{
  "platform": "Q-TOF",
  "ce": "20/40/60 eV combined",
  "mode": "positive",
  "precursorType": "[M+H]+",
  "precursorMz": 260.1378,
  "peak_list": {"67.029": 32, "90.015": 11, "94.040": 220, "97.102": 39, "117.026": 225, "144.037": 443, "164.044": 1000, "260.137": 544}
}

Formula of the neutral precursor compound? C12H16F3N3. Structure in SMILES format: FC(F)(F)c1ccnc(NC2CCCCCC2)n1.
